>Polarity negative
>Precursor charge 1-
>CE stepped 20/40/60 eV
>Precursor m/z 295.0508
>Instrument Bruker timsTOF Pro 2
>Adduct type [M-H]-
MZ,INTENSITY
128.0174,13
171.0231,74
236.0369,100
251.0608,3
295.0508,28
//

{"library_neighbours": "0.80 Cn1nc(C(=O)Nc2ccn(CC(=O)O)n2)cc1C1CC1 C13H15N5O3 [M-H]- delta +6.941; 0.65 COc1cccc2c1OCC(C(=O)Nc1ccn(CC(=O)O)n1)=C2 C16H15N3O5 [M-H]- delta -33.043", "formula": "C11H12N4O4S", "smiles": "COCc1nc(C(=O)Nc2ccn(CC(=O)O)n2)cs1", "name": "2-{3-[2-(methoxymethyl)-1,3-thiazole-4-amido]-1H-pyrazol-1-yl}acetic acid"}
